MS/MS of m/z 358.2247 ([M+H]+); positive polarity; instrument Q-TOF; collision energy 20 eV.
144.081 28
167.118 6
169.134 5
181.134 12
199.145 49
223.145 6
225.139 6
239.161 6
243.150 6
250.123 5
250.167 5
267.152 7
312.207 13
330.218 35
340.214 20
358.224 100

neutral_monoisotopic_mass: 357.2165. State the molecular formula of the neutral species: C19H27N5O2. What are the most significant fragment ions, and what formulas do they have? 340.214 C19H26N5O+, 199.145 C10H19N2O2+, 181.134 C10H17N2O+. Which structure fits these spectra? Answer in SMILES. CN(C)C(=O)CC1(O)CCCN(Cc2cnnn2Cc2ccccc2)C1.
